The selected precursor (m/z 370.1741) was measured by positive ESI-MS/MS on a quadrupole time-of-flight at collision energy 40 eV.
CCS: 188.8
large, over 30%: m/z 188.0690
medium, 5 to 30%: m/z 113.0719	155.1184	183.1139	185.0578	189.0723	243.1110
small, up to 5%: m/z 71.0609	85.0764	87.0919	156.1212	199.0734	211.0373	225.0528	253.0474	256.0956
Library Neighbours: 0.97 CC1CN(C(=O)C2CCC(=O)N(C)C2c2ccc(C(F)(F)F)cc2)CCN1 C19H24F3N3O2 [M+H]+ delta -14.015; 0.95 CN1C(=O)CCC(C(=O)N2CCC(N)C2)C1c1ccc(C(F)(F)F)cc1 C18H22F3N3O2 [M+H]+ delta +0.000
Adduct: [M+H]+
Formula: C18H22F3N3O2
Smiles: CN1C(=O)CCC(C(=O)N2CCNCC2)C1c1ccc(C(F)(F)F)cc1
